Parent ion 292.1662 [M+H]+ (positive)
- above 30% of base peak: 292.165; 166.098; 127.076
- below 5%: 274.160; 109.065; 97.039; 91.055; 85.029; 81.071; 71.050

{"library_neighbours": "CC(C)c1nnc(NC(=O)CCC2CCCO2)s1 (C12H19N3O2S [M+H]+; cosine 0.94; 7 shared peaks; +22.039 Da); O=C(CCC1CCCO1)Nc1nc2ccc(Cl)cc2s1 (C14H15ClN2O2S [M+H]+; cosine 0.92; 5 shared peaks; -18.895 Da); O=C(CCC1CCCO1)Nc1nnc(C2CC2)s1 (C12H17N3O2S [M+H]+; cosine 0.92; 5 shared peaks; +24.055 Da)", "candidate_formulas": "C15H21N3O3 (+2.2 ppm), C13H26NO4P (-3.5 ppm), C10H22ClN7O (+5.1 ppm), C10H21F4N3O2 (+6.6 ppm); 14 CHNOPSFCl formulas within 10 ppm", "formula": "C15H21N3O3", "smiles": "O=C(CCC1CCCO1)N1CCCC1c1ccc(O)nn1", "instrument": "Bruker timsTOF Pro 2", "collision_energy": "20 eV", "ccs": "231.4"}
